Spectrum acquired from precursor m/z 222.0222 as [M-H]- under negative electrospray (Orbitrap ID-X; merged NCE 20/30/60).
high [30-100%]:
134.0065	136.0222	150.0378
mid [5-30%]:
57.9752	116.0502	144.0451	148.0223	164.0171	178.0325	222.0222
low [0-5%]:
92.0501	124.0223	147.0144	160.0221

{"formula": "C10H9NO3S", "groups": "carboxylic acid, lactam, thioether, benzene ring", "smiles": "C1(=O)CSc2ccccc2N1CC(=O)O"}
